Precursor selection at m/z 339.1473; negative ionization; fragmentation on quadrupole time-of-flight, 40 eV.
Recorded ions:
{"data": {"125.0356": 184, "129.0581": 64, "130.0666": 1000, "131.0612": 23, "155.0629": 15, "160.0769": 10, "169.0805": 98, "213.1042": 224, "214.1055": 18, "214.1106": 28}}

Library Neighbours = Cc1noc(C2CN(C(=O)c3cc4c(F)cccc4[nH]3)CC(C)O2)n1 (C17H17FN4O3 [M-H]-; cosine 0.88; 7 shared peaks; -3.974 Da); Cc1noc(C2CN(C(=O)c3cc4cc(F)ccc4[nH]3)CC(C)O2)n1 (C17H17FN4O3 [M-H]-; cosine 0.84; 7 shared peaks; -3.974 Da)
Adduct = [M-H]-
Neutral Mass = 340.1535
Formula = C18H20N4O3
Groups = amide; benzene ring; indole; morpholine
Smiles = Cc1ccc2cc(C(=O)N3CC(C)OC(c4nc(C)no4)C3)[nH]c2c1
Name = 6-methyl-2-[(2R,6R)-2-methyl-6-(3-methyl-1,2,4-oxadiazol-5-yl)morpholine-4-carbonyl]-1H-indole
